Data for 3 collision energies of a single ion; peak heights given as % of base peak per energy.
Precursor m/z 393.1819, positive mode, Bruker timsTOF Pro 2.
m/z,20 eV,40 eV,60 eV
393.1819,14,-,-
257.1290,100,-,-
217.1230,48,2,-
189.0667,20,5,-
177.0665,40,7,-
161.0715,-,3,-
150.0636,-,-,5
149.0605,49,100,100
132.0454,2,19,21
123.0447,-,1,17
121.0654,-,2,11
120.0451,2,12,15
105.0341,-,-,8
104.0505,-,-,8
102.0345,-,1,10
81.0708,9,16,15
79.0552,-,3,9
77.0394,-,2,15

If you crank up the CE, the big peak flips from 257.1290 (C15H17N2O2+) to 149.0605 (C9H9O2+).
What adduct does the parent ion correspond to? [M+H]+
Elemental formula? C23H24N2O4
Structure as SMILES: N#Cc1ccccc1OCC(=O)NCC1(c2ccc3c(c2)OCCO3)CCCC1
